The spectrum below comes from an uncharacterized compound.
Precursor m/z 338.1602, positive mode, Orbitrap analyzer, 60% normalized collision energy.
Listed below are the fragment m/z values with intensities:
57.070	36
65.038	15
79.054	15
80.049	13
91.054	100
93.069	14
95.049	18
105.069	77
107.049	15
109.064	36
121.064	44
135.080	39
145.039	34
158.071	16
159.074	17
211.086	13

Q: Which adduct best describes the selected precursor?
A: [M+H]+
Q: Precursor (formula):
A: C18H20N5O2+
Q: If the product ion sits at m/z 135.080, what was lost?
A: C9H9N5O
Q: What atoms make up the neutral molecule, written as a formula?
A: C18H19N5O2
Q: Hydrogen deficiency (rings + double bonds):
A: 12
Q: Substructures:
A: amide, benzene ring
Q: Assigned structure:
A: CC(C)(C)c1ccc(Oc2nnnn2-c2ccc(C(N)=O)cc2)cc1
Q: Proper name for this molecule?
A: 4-[5-(4-tert-butylphenoxy)-1H-tetraazol-1-yl]benzamide
